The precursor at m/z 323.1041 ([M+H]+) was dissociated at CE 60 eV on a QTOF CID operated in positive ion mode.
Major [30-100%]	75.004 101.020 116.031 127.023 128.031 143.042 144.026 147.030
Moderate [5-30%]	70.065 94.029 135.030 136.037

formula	C13H17F3N2O2S
smiles	CC(C)N(C1CCC1)S(=O)(=O)c1ccc(C(F)(F)F)nc1
